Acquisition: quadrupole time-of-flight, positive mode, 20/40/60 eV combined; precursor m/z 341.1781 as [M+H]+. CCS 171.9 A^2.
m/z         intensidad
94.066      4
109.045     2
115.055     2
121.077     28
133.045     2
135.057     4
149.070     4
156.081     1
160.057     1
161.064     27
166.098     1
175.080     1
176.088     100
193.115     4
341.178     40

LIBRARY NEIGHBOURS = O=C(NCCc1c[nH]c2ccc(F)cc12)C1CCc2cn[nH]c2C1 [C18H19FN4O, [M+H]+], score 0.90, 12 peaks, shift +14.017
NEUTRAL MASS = 340.1699
CANDIDATE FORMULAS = C13H29ClN4O2S (+2.5 ppm), C19H21FN4O (+2.6 ppm), C16H25FN4OS (-7.3 ppm); 43 CHNOPSFCl formulas within 10 ppm
FORMULA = C19H21FN4O
FRAGMENTS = 176.088 C11H11FN+; 161.064 C10H8FN+; 94.066 C6H8N+
SMILES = Cn1cc(CCNC(=O)C2CCc3cn[nH]c3C2)c2ccc(F)cc21
NAME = N-[2-(6-fluoro-1-methyl-1H-indol-3-yl)ethyl]-4,5,6,7-tetrahydro-1H-indazole-6-carboxamide
